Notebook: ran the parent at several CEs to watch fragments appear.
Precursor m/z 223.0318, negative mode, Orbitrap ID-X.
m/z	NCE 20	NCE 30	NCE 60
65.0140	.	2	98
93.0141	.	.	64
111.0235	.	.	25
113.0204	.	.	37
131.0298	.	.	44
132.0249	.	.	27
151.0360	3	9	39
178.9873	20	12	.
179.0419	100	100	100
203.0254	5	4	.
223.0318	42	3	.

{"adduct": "[M-H]-", "fragments": "179.0419 C9H5F2N2-, 113.0204 C6H3F2-, 93.0141 C6H2F-, 65.0140 C3HN2-", "formula": "C10H6F2N2O2", "smiles": "O=C(O)c1cn[nH]c1-c1c(F)cccc1F"}
